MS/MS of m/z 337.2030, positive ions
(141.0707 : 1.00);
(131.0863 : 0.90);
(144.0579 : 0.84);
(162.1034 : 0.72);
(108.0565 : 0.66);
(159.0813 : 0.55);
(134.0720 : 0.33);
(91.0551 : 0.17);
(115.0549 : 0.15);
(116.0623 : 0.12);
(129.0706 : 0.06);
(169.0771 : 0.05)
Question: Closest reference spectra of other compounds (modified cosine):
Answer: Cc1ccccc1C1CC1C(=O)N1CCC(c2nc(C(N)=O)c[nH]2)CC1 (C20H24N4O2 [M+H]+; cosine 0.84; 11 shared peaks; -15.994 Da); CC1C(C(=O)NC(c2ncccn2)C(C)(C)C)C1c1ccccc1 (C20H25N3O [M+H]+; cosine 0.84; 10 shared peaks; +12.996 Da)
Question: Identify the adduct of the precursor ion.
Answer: [M+H]+
Question: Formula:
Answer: C20H24N4O
Question: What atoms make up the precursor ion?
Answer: C20H25N4O+
Question: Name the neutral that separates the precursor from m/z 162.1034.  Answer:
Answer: C11H13NO
Question: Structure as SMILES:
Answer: Cc1ccccc1C1CC1C(=O)NC1CCN(c2ncccn2)CC1
Question: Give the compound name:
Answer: 2-(2-methylphenyl)-N-[1-(pyrimidin-2-yl)piperidin-4-yl]cyclopropane-1-carboxamide
Question: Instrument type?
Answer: Bruker timsTOF Pro 2
Question: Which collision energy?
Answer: 40 eV
Question: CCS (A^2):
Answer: 186.0
